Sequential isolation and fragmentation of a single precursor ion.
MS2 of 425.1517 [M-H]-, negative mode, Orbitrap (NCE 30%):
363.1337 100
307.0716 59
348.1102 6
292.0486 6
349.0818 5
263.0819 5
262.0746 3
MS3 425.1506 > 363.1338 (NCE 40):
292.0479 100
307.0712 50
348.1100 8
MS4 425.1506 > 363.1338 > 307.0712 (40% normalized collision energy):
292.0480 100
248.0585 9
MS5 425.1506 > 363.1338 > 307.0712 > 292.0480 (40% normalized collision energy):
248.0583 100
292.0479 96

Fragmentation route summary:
C23H22FN2O5- -(C2H3FO)-> C21H19N2O4- -(C4H8)-> C17H11N2O4- -(CH3)-> C16H8N2O4-
Question: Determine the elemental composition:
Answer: C23H23FN2O5
Question: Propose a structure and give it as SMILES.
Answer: COc1ccc2c(c1)c(C(=O)Nc1cc(C(=O)OC(C)(C)C)ccc1F)cn2C(C)=O
Question: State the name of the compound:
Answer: CBP/p300-IN-1
